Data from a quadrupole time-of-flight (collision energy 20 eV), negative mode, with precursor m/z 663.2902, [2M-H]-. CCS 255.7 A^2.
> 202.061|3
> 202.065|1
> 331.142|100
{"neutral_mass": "332.1485", "formula": "C16H20N4O4", "smiles": "Cc1nc2cc(=O)[nH]n2c(C)c1CC(=O)N(CC(=O)O)C1CCC1"}
